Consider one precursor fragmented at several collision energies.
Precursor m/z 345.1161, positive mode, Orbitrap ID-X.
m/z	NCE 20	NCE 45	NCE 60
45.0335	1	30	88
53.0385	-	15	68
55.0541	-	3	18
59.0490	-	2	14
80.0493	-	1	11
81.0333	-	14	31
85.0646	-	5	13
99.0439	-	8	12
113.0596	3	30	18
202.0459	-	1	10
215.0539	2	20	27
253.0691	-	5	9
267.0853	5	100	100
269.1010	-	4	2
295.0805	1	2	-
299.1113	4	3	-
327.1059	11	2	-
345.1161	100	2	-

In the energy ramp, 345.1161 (C14H16F3N4O3+) starts as the base peak and 267.0853 (C12H10F3N4+) ends as it.
Which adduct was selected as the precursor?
[M+H]+
Note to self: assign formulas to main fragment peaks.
327.1059 C14H14F3N4O2+, 267.0853 C12H10F3N4+, 215.0539 C8H6F3N4+, 113.0596 C6H9O2+, 99.0439 C5H7O2+, 85.0646 C5H9O+, 81.0333 C5H5O+, 80.0493 C5H6N+
What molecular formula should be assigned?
C14H15F3N4O3
Structure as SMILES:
COCC1(C(=O)O)CCN(c2nccn3nc(C(F)(F)F)cc23)C1
Compound:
3-(methoxymethyl)-1-[2-(trifluoromethyl)pyrazolo[1,5-a]pyrazin-4-yl]pyrrolidine-3-carboxylic acid
